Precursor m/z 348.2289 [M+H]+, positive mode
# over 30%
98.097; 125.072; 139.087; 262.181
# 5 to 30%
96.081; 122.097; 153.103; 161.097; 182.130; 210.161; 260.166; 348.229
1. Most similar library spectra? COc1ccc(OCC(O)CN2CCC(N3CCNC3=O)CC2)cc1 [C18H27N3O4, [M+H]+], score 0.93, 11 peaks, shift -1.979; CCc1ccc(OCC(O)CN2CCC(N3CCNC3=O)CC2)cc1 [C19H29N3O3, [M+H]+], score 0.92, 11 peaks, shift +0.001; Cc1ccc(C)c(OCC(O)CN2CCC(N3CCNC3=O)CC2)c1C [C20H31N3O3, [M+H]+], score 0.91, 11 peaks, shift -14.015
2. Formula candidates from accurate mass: C12H29N9OS (+0.1 ppm), C19H29N3O3 (+2.1 ppm), C18H34ClNO3 (-3.2 ppm), C15H25N9O (+9.8 ppm); 20 CHNOPSFCl formulas within 10 ppm
3. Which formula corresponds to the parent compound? C19H29N3O3
4. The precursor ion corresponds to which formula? C19H30N3O3+
5. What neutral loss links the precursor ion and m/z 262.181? C3H6N2O
6. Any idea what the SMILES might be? Cc1ccc(OCC(O)CN2CCC(N3CCNC3=O)CC2)c(C)c1
7. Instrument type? Bruker timsTOF Pro 2
8. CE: 40 eV
9. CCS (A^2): 187.9
